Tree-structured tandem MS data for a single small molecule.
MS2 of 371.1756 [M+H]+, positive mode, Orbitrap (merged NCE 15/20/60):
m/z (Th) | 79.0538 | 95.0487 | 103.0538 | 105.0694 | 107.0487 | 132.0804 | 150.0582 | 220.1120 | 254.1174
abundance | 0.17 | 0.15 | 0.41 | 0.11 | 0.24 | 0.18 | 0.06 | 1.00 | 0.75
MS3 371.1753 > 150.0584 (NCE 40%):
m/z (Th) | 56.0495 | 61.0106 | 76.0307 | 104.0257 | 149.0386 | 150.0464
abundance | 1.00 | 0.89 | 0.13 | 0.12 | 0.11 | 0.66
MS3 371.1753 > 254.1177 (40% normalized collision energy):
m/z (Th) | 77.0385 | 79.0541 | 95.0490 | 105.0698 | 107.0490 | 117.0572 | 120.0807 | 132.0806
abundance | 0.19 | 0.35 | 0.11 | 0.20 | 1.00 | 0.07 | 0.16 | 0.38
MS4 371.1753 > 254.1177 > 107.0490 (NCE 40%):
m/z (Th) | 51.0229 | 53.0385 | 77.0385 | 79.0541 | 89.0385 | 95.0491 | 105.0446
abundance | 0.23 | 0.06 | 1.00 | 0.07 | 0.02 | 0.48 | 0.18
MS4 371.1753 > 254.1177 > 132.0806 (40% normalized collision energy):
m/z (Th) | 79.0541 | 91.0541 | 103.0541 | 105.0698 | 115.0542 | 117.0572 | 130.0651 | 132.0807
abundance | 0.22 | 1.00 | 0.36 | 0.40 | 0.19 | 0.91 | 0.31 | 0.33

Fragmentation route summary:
C24H23N2O2+ -(C8H7N)-> C16H16NO2+ -(C9H9NO)-> C7H7O+
C24H23N2O2+ -(C8H7N)-> C16H16NO2+ -(C7H6O2)-> C9H10N+
FORMULA: C24H22N2O2
SMILES: O=C(COc1ccccc1)NCC(c1ccccc1)c1c[nH]c2ccccc12
